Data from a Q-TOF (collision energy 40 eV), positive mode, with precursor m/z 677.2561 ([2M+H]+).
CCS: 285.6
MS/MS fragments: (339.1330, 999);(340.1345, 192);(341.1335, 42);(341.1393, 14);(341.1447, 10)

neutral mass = 338.1242
formula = C17H17F3N2O2
